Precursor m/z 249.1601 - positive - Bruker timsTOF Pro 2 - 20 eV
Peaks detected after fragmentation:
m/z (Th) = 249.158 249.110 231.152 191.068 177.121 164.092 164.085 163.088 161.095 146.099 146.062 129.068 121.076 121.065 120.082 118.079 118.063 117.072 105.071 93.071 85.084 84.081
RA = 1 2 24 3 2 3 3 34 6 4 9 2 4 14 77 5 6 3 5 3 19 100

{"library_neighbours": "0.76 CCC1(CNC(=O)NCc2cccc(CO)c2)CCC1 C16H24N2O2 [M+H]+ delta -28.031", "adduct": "[M+H]+", "neutral_mass": "248.1525", "candidate_formulas": "C14H20N2O2 (+1.4 ppm), C13H25ClO2 (-6.0 ppm), C7H17FN8O (+7.6 ppm); 7 CHNOPSFCl formulas within 10 ppm", "formula": "C14H20N2O2", "fragments": "163.088 C9H11N2O+, 120.082 C8H10N+, 84.081 C5H10N+", "smiles": "CC1CC(NC(=O)NCc2cccc(CO)c2)C1"}
